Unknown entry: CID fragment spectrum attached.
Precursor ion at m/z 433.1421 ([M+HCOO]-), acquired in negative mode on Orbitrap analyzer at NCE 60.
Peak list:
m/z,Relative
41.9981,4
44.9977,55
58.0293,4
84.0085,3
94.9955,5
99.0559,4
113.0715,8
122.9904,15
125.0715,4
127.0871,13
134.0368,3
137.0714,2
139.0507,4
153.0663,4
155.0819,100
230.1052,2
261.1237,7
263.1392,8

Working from [M+HCOO]-: M = 433.1421 - 44.9982 = 388.1439 Da.
Taking C20H24N2O4S from the 61 candidates at 5 ppm (-4.6 ppm error, RDBE 10).
Consistent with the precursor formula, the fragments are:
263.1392 C14H19N2O3-, loss of C7H6O3S
261.1237 C14H17N2O3-, loss of C7H8O3S
155.0819 C7H11N2O2-, loss of C14H14O4S
127.0871 C6H11N2O-, loss of C15H14O5S
125.0715 C6H9N2O-, loss of C15H16O5S
122.9904 C6H3OS-, loss of C15H22N2O5
113.0715 C5H9N2O-, loss of C16H16O5S
94.9955 C5H3S-, loss of C16H22N2O6
58.0293 C2H4NO-, loss of C19H21NO5S
The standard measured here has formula C20H24N2O4S and structure COc1ccc(C(O)CNC(=O)C2CCCN2C(=O)Cc2cccs2)cc1.
